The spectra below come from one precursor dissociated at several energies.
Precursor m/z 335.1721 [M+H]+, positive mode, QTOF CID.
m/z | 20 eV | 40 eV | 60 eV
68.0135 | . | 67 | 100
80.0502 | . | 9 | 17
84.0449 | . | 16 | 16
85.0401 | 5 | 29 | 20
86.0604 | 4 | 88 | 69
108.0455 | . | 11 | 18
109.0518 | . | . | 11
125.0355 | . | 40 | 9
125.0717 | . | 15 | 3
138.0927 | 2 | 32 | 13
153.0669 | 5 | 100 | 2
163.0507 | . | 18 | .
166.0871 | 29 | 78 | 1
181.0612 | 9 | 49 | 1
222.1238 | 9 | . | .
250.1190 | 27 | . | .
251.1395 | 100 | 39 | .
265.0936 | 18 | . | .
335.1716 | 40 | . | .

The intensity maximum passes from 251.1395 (C13H19N2O3+) at low energy to 68.0135 (C3H2NO+) at high energy.
Major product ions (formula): 265.0936 C11H13N4O4+, 251.1395 C13H19N2O3+, 181.0612 C8H9N2O3+, 166.0871 C9H12NO2+, 163.0507 C8H7N2O2+, 153.0669 C7H9N2O2+, 138.0927 C8H12NO+, 125.0717 C6H9N2O+. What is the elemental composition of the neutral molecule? C16H22N4O4. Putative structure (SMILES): CCC(CC)c1cc(C(=O)N2CCOCC2c2nnc(C)o2)on1.
